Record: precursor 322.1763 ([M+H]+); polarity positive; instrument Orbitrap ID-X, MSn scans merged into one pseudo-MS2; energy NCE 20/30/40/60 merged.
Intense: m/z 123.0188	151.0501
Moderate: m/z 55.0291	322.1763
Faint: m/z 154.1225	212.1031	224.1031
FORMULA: C16H23N3O4
SMILES: O=C(c1cnn2c1OCCC2)N1CCOC2(CCOCC2)CC1
